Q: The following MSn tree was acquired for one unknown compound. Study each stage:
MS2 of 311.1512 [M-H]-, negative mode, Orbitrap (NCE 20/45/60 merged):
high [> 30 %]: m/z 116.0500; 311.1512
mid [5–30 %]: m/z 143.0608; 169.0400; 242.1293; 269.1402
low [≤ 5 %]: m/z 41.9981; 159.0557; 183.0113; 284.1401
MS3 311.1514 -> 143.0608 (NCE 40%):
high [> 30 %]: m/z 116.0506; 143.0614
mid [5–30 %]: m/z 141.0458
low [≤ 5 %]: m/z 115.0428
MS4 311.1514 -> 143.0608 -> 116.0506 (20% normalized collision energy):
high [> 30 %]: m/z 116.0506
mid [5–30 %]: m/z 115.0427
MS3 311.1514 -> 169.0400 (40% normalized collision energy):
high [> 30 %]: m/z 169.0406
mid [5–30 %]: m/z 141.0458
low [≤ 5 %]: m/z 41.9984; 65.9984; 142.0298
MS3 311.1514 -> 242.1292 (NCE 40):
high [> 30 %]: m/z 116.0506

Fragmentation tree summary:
C17H19N4O2- -(C8H12N2O2)-> C9H7N2- -(CHN)-> C8H6N-
C17H19N4O2- -(C7H14N2O)-> C10H5N2O-
C17H19N4O2- -(C3H3NO)-> C14H16N3O-
1. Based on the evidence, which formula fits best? C17H20N4O2
2. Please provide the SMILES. CC(=O)N1CCC(NC(=O)c2ccccc2-c2cn[nH]c2)CC1
